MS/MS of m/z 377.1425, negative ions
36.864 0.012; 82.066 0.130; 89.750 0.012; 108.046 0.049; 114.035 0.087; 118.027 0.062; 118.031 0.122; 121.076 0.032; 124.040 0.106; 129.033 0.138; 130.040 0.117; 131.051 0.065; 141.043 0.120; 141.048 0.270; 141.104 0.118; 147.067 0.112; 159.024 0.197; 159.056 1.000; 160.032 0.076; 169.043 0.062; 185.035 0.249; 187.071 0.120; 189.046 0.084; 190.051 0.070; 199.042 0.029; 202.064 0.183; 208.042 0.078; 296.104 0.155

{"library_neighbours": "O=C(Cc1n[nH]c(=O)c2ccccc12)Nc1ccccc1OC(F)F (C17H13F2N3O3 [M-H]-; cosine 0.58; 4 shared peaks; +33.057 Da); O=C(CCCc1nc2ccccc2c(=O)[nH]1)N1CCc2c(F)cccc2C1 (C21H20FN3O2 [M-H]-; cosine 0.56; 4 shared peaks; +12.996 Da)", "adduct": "[M-H]-", "candidate_formulas": "C12H21F2N8O2P (+1.2 ppm), C18H20F2N4O3 (-1.5 ppm), C11H25F2N4O6P (+4.8 ppm), C16H17F3N8 (-8.1 ppm), C21H24F2O2S (+8.6 ppm); 113 CHNOPSFCl formulas within 10 ppm", "formula": "C18H20F2N4O3", "precursor_ion": "C18H19F2N4O3-", "groups": "amide; benzene ring; piperidine; pyrazole", "smiles": "c1(-c2n[nH]cc2C(=O)N2CCCC(C(=O)NC)C2)cccc(OC(F)F)c1", "instrument": "Bruker timsTOF Pro 2", "collision_energy": "60 eV", "ccs": "197.5"}
